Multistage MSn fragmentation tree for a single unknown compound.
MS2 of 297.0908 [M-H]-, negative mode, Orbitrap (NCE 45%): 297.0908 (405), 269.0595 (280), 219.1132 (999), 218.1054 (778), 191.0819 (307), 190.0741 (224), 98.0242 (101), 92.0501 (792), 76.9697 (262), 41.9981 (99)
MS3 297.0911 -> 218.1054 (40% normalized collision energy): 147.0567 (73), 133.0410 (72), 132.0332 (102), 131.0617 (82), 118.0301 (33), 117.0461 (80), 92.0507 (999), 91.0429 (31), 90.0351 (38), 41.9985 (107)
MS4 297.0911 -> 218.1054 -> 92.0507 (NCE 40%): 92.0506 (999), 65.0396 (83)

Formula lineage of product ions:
C13H17N2O4S- -(CH3O2S)-> C12H14N2O2- -(C6H8NO2)-> C6H6N-
1. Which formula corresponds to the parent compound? C13H18N2O4S
2. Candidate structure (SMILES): c1(C(=O)NCC2(O)CCC2)ccc(NS(C)(=O)=O)cc1
